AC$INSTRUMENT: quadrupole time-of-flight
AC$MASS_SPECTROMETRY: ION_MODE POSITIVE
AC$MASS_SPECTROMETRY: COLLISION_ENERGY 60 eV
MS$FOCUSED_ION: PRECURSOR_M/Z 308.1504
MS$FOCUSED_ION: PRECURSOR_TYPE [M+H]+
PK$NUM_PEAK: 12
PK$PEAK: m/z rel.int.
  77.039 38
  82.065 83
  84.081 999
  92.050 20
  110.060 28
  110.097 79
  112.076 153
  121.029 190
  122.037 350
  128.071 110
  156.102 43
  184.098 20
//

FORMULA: C16H21NO5
SMILES: COc1ccccc1OCCC(=O)N1CCCC(C(=O)O)C1
